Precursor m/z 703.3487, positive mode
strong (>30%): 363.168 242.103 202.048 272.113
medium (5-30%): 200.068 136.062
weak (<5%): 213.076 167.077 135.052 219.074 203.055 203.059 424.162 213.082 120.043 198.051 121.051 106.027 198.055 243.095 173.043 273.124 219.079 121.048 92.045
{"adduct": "[2M+Na]+", "formula": "C20H24N2O3", "rdbe": "10", "smiles": "CN1CCOC(C(=O)NCc2ccccc2OCc2ccccc2)C1", "instrument": "Bruker timsTOF Pro 2", "collision_energy": "60 eV", "ccs": "259.6"}
